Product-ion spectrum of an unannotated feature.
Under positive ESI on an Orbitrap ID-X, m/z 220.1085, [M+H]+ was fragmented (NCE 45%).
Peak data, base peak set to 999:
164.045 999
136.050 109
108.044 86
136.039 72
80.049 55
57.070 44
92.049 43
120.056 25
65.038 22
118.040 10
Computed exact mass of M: 219.1008
Ion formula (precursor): C11H14N3O2+
Assigned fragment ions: 164.045 C7H6N3O2+; 136.050 C6H6N3O+; 57.070 C4H9+
Anything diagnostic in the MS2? 57.070 = butyl cation
Neutral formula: C11H13N3O2
How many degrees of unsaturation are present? 7
Connectivity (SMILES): n1cc(C(=O)O)cc2cnn(CC(C)C)c12
